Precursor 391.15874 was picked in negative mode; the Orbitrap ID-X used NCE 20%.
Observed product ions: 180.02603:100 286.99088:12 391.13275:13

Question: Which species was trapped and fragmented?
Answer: [M-H]-
Question: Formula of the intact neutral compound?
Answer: C19H22F2N4O3
Question: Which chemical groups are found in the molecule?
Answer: amide, urea, benzene ring, piperazine, aryl fluoride
Question: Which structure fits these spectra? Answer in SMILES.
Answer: CC(C)C(=O)N1CCN(C(=O)NCc2cc(-c3ccc(F)cc3F)on2)CC1
